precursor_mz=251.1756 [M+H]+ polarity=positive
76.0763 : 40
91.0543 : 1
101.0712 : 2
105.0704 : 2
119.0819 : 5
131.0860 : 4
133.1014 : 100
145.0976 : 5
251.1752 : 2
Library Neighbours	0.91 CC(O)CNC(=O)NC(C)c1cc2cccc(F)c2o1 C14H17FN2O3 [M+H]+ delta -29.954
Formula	C14H22N2O2
Precursor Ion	C14H23N2O2+
Smiles	Cc1cccc(C)c1C(C)NC(=O)NCC(C)O
Name	1-[1-(2,6-dimethylphenyl)ethyl]-3-[(2R)-2-hydroxypropyl]urea
Instrument	Bruker timsTOF Pro 2
Collision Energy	20 eV
Ccs	156.7
